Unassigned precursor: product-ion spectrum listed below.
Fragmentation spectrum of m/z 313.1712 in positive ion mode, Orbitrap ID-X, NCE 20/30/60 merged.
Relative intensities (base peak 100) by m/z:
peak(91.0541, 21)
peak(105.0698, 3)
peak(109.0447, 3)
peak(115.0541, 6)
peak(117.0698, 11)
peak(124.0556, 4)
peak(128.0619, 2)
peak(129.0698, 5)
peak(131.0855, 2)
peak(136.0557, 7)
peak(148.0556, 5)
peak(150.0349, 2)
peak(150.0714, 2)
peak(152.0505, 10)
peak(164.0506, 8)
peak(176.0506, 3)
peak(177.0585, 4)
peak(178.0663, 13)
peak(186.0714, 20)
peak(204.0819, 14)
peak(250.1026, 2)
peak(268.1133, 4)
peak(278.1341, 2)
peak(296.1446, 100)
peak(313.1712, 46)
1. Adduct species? [M+H]+
2. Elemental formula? C19H21FN2O
3. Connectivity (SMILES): NC(=O)c1c(F)cccc1N1CCC(Cc2ccccc2)CC1
